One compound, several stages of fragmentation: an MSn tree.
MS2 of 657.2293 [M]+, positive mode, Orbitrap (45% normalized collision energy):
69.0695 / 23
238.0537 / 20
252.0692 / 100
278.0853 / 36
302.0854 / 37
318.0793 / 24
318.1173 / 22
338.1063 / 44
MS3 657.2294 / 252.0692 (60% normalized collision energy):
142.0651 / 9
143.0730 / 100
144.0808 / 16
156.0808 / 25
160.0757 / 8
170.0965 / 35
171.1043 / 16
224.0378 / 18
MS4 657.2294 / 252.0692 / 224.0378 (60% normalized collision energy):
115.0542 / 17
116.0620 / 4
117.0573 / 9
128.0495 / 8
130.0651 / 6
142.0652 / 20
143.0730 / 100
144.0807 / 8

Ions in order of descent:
C33H41N2O8S2+, minus C21H27NO5S gives C12H14NO3S+, minus C2H4 gives C10H10NO3S+
- Which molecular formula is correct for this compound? C33H41N2O8S2+
- SMILES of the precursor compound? CCN1C(=CC=CC=CC2=[N+](CCCCCC(=O)O)c3ccc(S(=O)(=O)O)cc3C2(C)C)C(C)(C)c2cc(S(=O)(=O)O)ccc21
